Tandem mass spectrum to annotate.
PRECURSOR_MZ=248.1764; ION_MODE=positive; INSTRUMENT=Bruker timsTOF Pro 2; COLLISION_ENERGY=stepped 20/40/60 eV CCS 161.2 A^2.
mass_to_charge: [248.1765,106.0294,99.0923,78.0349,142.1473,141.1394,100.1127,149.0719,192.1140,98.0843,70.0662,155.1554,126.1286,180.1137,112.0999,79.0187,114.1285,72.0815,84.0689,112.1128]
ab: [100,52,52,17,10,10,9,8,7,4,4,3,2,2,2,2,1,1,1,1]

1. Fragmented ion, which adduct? [M+H]+
2. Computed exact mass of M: 247.1685
3. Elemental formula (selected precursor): C14H22N3O+
4. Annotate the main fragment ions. 106.0294 C6H4NO+; 99.0923 C5H11N2+; 78.0349 C5H4N+
5. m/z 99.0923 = C5H11N2+
6. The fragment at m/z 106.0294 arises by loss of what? C8H18N2
7. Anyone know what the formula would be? C14H21N3O
8. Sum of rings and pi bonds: 6
9. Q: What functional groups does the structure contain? tertiary amine; nitrile; piperazine; furan
10. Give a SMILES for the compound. CC(C)C1CN(C)CCN1Cc1ccc(C#N)o1
11. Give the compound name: 5-{[4-methyl-2-(propan-2-yl)piperazin-1-yl]methyl}furan-2-carbonitrile
